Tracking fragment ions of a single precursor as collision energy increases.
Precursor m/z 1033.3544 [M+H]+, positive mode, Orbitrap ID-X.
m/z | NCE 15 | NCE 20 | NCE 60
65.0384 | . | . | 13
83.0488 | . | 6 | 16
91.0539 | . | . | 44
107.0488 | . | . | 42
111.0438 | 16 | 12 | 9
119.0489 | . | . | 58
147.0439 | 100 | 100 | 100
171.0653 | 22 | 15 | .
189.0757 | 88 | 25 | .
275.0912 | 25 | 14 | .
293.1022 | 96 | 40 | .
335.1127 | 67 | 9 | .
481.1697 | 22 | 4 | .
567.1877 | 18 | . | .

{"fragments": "481.1697 C23H29O11+; 189.0757 C8H13O5+; 171.0653 C8H11O4+; 147.0439 C9H7O2+; 119.0489 C8H7O+; 111.0438 C6H7O2+; 107.0488 C7H7O+; 91.0539 C7H7+", "formula": "C49H60O24", "smiles": "CC(=O)OC1C(OC2C(C)OC(Oc3cc(O)c(C4OCC(O)C(O)C4OC4OC(C)C(O)C(O)C4O)c(O)c3C(=O)CCc3ccc(O)cc3)C(OC(=O)C=Cc3ccc(O)cc3)C2O)OC(C)C(O)C1O"}
